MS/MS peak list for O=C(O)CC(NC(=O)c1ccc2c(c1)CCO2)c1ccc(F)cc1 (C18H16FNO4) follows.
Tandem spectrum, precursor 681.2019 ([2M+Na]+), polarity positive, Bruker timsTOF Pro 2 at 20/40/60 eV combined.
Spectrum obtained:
```text
121.0649[2] (C8H9O+);
150.1026[7];
186.0521[3] (C9H9NNaO2+);
352.0961[100] (C18H16FNNaO4+)
```
